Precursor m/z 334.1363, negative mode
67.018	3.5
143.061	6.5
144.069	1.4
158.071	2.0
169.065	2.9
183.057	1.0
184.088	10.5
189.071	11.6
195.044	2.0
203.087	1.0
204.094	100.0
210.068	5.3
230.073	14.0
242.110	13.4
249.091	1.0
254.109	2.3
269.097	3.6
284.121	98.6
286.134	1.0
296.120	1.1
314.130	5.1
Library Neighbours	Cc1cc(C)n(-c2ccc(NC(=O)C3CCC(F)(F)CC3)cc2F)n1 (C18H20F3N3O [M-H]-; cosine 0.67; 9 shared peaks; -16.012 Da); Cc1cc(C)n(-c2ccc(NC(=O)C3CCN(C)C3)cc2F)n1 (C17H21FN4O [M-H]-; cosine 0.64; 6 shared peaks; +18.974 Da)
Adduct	[M-H]-
Formula	C17H19F2N3O2
Name	N-[4-(3,5-dimethyl-1H-pyrazol-1-yl)-3-fluorophenyl]-4-fluorooxane-4-carboxamide
Smiles	Cc1cc(C)n(-c2ccc(NC(=O)C3(F)CCOCC3)cc2F)n1
Instrument	Bruker timsTOF Pro 2
Collision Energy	40 eV
Ccs	185.1
